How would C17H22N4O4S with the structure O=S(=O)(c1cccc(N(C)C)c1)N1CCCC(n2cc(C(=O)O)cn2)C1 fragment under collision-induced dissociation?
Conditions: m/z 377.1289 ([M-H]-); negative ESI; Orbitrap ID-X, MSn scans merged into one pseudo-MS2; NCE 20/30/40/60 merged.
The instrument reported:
>30% at m/z 63.962 [O2S-] / 64.970 [HO2S-] / 67.030 [C3H3N2-] / 184.044 [C8H10NO2S-] / 199.055 [C8H11N2O2S-].
5-30% at m/z 61.971 [NOS-] / 78.973 [HNO2S-] / 79.981 [H2NO2S-] / 135.093 [C8H11N2-] / 214.066 [C8H12N3O2S-] / 333.139 [C16H21N4O2S-] / 377.129 [C17H21N4O4S-].
